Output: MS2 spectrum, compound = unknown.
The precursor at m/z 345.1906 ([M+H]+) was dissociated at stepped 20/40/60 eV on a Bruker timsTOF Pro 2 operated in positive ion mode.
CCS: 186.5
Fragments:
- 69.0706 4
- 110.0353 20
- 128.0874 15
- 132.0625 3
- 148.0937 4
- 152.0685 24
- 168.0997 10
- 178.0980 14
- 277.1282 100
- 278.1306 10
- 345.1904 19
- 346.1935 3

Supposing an [M+H]+ ion, M works out to 345.1906 - 1.0073 = 344.1833 Da.
Tolerance 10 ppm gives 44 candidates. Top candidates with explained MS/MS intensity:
C12H25N8O2P -1.4 ppm, 83%
C16H23F3N4O +2.7 ppm, 94%
C14H20N10O +3.4 ppm, 85%
The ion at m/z 128.0874 discriminates the candidates: C16H23F3N4O gives C7H11FN+, while C14H20N10O offers no subformula.
Fragment-based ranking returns C16H23F3N4O; error = +2.7 ppm, RDBE = 6.
Top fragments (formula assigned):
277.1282 C11H16F3N4O+, loss of C5H8
178.0980 C9H12N3O+, loss of C7H12F3N
152.0685 C6H9F3N+, loss of C10H15N3O
128.0874 C7H11FN+, loss of C9H13F2N3O
110.0353 C4H4N3O+, loss of C12H20F3N
Each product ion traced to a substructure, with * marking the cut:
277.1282 *n1cc(NC(=O)N2CCC(C(F)(F)F)C2(C)C)cn1
178.0980 *C(=O)Nc1cnn(C(C)C2CC2)c1
110.0353 *C(=O)Nc1cnn(*)c1
On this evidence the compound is N-[1-(1-cyclopropylethyl)-1H-pyrazol-4-yl]-2,2-dimethyl-3-(trifluoromethyl)pyrrolidine-1-carboxamide (C16H23F3N4O), SMILES CC(C1CC1)n1cc(NC(=O)N2CCC(C(F)(F)F)C2(C)C)cn1.
